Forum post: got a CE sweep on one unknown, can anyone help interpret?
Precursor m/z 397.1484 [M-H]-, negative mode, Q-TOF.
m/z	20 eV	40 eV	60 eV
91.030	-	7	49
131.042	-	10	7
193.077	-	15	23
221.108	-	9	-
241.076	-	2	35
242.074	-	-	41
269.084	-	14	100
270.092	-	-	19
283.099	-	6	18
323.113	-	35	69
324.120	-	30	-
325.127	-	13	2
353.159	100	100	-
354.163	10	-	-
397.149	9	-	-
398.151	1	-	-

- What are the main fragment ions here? 353.159 C20H19F2N4-; 325.127 C18H15F2N4-; 323.113 C18H13F2N4-; 283.099 C18H11N4-; 193.077 C13H9N2-; 91.030 C5H3N2-
- Identify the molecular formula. C21H20F2N4O2
- Identify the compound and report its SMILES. CCN1CC(=Cc2cn(C)nc2C(F)F)c2nc3ccccc3c(C(=O)O)c2C1
